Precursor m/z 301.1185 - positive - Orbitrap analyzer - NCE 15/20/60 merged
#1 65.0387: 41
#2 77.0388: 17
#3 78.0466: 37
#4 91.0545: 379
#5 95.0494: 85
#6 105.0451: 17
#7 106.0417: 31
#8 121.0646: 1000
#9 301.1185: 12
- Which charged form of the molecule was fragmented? [M+H]+
- Candidate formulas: C16H16N2O4 (+0.7 ppm), C16H22ClFS (-0.8 ppm), C14H18F2N2OS (+1.4 ppm), C13H20ClF3O2 (+2.8 ppm); 20 CHNOPSFCl formulas within 5 ppm
- Which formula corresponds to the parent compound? C16H16N2O4
- Which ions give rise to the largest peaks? 121.0646 C8H9O+; 95.0494 C6H7O+; 91.0545 C7H7+; 78.0466 C6H6+; 65.0387 C5H5+
- Write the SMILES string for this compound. COc1cccc(CN(C)C(=O)c2ccc(C(=O)O)cn2)c1
